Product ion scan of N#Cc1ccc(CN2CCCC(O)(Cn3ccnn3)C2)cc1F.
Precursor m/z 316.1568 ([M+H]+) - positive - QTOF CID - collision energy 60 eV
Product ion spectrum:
- 30-100%: 107.029, 134.040
- 5-30%: 108.025
- 0-5%: 80.050, 82.065, 94.065, 96.081, 114.034
Collision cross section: 173.0
